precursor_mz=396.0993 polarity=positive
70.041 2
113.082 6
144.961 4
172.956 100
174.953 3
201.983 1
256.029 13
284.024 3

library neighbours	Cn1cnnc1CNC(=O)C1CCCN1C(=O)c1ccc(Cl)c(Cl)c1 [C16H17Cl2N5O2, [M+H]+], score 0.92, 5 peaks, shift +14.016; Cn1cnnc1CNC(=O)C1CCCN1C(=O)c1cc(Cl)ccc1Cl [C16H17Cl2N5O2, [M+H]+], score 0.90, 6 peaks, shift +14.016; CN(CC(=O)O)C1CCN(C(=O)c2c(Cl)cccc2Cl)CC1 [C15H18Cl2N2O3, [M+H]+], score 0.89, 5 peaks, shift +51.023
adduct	[M+H]+
neutral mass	395.0916
candidate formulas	C20H20ClF2NOS (-0.5 ppm), C17H19Cl2N5O2 (+1.1 ppm), C15H15ClFN7O3 (+2.9 ppm), C15H23ClNO7P (+5.0 ppm), C21H13N7S (-8.3 ppm); 176 CHNOPSFCl formulas within 10 ppm
formula	C17H19Cl2N5O2
smiles	CN(Cc1nnc[nH]1)C(=O)C1CCCN(C(=O)c2ccc(Cl)c(Cl)c2)C1
instrument	Bruker timsTOF Pro 2
collision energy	40 eV
ccs	189.6
